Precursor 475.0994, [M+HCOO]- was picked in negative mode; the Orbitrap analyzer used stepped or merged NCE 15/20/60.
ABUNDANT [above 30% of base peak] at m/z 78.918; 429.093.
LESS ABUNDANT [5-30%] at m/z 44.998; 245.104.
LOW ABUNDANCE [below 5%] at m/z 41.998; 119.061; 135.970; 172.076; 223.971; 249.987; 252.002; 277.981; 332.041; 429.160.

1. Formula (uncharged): C20H23BrN4O2
2. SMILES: c1cc(C(=O)N2CCCC2C(=O)NCc2cnc3n2CCCC3)ccc1Br
